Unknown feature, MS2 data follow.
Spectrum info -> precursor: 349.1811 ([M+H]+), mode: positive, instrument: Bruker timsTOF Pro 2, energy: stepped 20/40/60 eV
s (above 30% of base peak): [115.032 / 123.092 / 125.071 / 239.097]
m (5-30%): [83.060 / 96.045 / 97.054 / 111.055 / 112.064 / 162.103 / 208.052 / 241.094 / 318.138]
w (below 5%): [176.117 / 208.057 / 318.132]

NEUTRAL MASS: 348.1732
FORMULA: C16H24N6OS
RDBE: 8
GROUPS: lactam; secondary amine; pyrazole
SMILES: s1c(CC)nnc1CNC1CC(=O)N(C)C1c1c(C)nn(C)c1C
